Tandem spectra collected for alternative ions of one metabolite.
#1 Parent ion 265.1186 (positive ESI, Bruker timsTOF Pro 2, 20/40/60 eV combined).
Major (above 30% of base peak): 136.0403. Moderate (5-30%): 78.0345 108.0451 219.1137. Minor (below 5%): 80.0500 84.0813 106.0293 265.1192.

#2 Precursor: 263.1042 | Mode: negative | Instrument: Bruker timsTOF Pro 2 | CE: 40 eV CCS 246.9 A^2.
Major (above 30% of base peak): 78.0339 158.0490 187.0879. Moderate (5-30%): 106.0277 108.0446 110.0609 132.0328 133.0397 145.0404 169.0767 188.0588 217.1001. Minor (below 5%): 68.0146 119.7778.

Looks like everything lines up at 264.1113 from 265.1186 as [M+H]+, 264.1115 from 263.1042 as [M-H]- neutral.
Formula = C13H16N2O4
Fragments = from the [M+H]+ precursor, 219.1137 C12H15N2O2+, 136.0403 C7H6NO2+, 108.0451 C6H6NO+, 80.0500 C5H6N+, 78.0345 C5H4N+
Smiles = c1ccc(C(=O)NC2(C(=O)O)CCCC2)c(OC)n1
